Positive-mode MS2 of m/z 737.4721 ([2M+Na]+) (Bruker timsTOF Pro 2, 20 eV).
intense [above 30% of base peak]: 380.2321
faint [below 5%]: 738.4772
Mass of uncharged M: 357.2416
Which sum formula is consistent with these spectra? C21H31N3O2
Calculated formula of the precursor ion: C42H62N6NaO4+
